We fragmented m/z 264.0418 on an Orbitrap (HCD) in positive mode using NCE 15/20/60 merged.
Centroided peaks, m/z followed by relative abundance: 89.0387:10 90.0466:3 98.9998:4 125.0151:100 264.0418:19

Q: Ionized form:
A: [M+H]+
Q: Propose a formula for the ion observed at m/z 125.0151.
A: C7H6Cl+
Q: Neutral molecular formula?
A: C13H10ClNO3
Q: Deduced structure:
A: n1(Cc2ccccc2Cl)cc(C(=O)O)ccc1=O
